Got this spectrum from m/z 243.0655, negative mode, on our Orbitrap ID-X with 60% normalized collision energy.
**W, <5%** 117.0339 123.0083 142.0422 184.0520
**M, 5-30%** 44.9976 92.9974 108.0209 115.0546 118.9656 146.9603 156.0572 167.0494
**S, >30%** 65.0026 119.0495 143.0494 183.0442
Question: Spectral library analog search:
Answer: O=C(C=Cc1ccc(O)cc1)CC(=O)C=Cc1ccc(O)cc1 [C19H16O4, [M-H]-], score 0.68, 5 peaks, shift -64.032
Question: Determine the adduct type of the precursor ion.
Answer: [M-H]-
Question: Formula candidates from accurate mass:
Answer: C6H16N2O6S (-0.5 ppm), C8H13N4O3P (+1.0 ppm), C15H13FS (+2.4 ppm), C14H12O4 (-3.2 ppm), C6H14ClFN4O3 (-4.4 ppm); 10 CHNOPSFCl formulas within 5 ppm
Question: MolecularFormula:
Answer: C14H12O4
Question: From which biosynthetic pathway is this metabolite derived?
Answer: Shikimates and Phenylpropanoids > Styrylpyrones > Kavalactones and derivatives
Question: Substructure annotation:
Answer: phenol, methoxy, benzene ring
Question: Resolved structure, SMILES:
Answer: COc1cc(C=Cc2ccc(O)cc2)oc(=O)c1
Question: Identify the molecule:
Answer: 6-[2-(4-Hydroxyphenyl)ethenyl]-4-methoxypyran-2-one
